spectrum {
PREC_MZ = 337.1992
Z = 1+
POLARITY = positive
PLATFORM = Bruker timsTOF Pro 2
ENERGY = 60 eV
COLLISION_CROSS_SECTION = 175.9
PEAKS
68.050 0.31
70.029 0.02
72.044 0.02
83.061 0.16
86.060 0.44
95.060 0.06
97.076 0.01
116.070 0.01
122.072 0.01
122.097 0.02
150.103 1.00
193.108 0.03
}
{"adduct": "[M+H]+", "neutral_mass": "336.1910", "formula": "C15H24N6O3", "smiles": "CCc1nc2n(n1)CCCC2NC(=O)N1CCOC(C(=O)NC)C1", "name": "N4-{2-ethyl-5H,6H,7H,8H-[1,2,4]triazolo[1,5-a]pyridin-8-yl}-N2-methylmorpholine-2,4-dicarboxamide"}
